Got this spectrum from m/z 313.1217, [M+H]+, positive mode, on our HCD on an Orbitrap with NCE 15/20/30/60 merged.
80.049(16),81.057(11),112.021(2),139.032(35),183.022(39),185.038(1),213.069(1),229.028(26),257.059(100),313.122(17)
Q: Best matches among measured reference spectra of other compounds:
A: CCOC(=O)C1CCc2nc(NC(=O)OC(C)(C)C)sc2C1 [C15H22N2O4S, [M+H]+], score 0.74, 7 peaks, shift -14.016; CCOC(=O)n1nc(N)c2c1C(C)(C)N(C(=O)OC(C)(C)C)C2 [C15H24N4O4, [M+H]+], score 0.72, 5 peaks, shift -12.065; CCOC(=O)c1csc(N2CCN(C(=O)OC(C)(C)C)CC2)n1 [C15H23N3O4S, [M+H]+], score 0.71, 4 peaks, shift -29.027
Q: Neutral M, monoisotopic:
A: 312.1144
Q: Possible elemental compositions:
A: C14H20N2O4S (+0.1 ppm), C14H17F5O2 (-1.4 ppm), C13H18FN4O2P (-2.3 ppm), C14H18ClFN4O (-2.9 ppm); 24 CHNOPSFCl formulas within 5 ppm
Q: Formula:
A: C14H20N2O4S
Q: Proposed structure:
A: CCOC(=O)c1nc2c(s1)CN(C(=O)OC(C)(C)C)CC2
